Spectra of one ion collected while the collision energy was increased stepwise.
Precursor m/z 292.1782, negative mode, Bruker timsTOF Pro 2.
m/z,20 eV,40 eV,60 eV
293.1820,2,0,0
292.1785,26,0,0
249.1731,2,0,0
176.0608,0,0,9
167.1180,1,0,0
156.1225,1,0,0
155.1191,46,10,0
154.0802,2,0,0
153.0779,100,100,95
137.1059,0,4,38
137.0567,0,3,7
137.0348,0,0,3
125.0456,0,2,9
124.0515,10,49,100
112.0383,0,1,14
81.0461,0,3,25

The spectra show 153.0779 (C6H9N4O-) as the strongest signal at low energy, with 124.0515 (C5H6N3O-) taking its place at high energy.
adduct	[M-H]-
fragments	155.1191 C8H15N2O-, 153.0779 C6H9N4O-, 124.0515 C5H6N3O-, 81.0461 C4H5N2-
formula	C14H23N5O2
smiles	CC1CCC(NC(=O)NCc2n[nH]c(=O)n2C2CC2)CC1
